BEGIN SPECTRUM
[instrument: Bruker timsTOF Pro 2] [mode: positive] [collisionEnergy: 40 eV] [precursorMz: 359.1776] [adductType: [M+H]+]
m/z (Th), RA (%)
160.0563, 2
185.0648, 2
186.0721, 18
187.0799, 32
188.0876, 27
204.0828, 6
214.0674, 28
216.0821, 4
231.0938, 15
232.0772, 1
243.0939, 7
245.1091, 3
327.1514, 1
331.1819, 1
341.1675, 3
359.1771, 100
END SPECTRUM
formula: C20H23FN2O3
groups: amide; alcohol; benzene ring; pyridine; aryl fluoride
smiles: O=C(NCC1(CO)CCOCC1)c1cc(C2CC2)nc2ccc(F)cc12
